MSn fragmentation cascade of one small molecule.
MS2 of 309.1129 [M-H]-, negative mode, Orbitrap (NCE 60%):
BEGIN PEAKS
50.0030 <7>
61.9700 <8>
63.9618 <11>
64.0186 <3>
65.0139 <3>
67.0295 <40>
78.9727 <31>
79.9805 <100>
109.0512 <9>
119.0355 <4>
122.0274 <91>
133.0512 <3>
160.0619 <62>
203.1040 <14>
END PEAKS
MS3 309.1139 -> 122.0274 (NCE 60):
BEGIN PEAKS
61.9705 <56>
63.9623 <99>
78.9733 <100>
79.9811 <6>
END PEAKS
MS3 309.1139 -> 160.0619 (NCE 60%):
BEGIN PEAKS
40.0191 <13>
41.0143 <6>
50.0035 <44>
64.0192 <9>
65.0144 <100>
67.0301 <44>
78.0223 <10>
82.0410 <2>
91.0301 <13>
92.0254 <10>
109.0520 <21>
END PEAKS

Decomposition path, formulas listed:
C12H17N6O2S- -(C9H9N5)-> C3H8NO2S-
C12H17N6O2S- -(C5H11NO2S)-> C7H6N5-
FORMULA: C12H18N6O2S
SMILES: CCCS(=O)(=O)NCCNc1ccc(-n2cccn2)nn1
NAME: N-(2-((6-(1H-pyrazol-1-yl)pyridazin-3-yl)amino)ethyl)propane-1-sulfonamide
